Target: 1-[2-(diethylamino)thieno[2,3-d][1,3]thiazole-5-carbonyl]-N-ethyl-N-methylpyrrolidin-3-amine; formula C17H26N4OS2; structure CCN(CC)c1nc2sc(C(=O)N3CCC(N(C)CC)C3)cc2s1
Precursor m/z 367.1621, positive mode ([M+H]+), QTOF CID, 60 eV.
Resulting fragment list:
[
68.980 ... 8
88.022 ... 56
95.990 ... 11
99.092 ... 8
100.952 ... 11
112.952 ... 29
116.053 ... 89
127.963 ... 7
150.025 ... 13
154.974 ... 44
183.005 ... 43
211.000 ... 23
211.037 ... 100
213.033 ... 12
239.031 ... 48
241.029 ... 7
]
